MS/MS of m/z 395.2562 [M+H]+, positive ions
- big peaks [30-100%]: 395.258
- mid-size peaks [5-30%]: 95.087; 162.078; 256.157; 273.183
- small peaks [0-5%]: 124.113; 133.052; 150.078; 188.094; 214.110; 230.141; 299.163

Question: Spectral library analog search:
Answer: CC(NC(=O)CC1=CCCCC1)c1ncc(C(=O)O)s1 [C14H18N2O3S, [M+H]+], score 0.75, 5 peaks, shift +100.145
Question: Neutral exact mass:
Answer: 394.2481
Question: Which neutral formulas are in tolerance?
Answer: C22H30N6O (+2.1 ppm), C19H36F2N2O2S (+6.0 ppm), C22H35FN2OS (+8.9 ppm), C16H35FN6O2S (-9.4 ppm); 39 CHNOPSFCl formulas within 10 ppm
Question: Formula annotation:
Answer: C22H30N6O
Question: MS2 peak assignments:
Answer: 273.183 C14H21N6+; 256.157 C14H18N5+; 95.087 C7H11+
Question: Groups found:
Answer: amide; piperidine; pyrazole; pyrimidine
Question: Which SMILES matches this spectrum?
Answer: Cn1ncc2c(N3CCC(C4(NC(=O)CC5=CCCCC5)CC4)CC3)ncnc21
Question: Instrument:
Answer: Bruker timsTOF Pro 2
Question: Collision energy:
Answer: 20/40/60 eV combined
Question: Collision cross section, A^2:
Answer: 197.4
